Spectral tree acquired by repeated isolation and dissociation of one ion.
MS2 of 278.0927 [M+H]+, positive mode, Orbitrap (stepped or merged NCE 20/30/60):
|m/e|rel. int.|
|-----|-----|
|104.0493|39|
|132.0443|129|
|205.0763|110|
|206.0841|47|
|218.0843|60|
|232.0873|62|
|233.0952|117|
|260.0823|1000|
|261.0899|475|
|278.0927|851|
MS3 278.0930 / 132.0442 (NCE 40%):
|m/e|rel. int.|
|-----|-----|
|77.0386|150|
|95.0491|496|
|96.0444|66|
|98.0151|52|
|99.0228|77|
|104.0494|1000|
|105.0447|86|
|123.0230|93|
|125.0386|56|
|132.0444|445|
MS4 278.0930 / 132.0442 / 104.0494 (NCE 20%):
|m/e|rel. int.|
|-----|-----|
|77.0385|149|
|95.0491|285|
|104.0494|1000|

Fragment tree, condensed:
C16H12N3O2+, minus C8H6N2O gives C8H6NO+, minus CO gives C7H6N+
Formula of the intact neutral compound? C16H11N3O2. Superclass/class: Hydroxyindoles. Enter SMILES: O=Nc1c(-c2c(O)[nH]c3ccccc23)[nH]c2ccccc12. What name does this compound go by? INDIRUBIN-3'-MONOXIME.
